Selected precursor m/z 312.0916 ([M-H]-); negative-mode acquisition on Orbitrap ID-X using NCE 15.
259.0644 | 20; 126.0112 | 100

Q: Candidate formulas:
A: C10H15F4N5S (+1.4 ppm), C17H16ClN3O (+2.2 ppm), C7H16F5N5OS (-2.2 ppm), C16H16N3O2P (+2.8 ppm); 23 CHNOPSFCl formulas within 5 ppm
Q: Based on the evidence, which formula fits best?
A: C17H16ClN3O
Q: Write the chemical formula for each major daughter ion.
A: 259.0644 C14H12ClN2O-; 126.0112 C6H5ClN-
Q: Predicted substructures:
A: nitrile; urea; benzene ring; aryl chloride
Q: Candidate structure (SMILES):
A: c1cc(NC(=O)N(CCC#N)Cc2ccccc2)ccc1Cl
